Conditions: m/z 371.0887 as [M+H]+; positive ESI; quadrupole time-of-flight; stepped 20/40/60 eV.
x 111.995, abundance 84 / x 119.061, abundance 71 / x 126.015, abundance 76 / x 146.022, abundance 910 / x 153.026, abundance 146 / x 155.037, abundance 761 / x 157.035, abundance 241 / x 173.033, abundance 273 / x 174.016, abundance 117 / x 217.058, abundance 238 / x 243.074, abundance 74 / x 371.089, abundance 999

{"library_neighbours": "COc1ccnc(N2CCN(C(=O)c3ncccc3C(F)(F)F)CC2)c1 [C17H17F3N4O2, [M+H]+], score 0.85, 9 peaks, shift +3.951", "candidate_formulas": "C13H23ClF4OS2 (-0.2 ppm), C16H14ClF3N4O (+1.6 ppm), C11H19F4O7P (+2.6 ppm), C10H17F2N6O3PS (+6.9 ppm); 162 CHNOPSFCl formulas within 10 ppm", "formula": "C16H14ClF3N4O", "rdbe": "10", "groups": "amide, pyridine, piperazine, trifluoromethyl, aryl chloride", "smiles": "O=C(c1ncccc1C(F)(F)F)N1CCN(c2ncccc2Cl)CC1"}
